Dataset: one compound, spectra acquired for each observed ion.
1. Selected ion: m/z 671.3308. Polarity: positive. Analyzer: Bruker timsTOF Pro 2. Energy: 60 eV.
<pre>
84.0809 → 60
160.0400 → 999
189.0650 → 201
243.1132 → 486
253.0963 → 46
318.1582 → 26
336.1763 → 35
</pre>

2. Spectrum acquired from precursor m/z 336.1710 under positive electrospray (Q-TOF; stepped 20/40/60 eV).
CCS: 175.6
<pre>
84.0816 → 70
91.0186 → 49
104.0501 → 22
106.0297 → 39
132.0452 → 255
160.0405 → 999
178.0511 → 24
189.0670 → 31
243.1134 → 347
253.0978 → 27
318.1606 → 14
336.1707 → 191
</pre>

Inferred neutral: 335.1618 from 671.3308 as [2M+H]+; 335.1637 from 336.1710 as [M+H]+
Which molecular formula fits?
C20H21N3O2
Major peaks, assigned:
from the [2M+H]+ precursor, 243.1132 C14H15N2O2+; 189.0650 C10H9N2O2+; 160.0400 C9H6NO2+; 84.0809 C5H10N+
In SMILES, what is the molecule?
Cc1nc2c(C(=O)N3CCCC(Nc4ccccc4)C3)cccc2o1
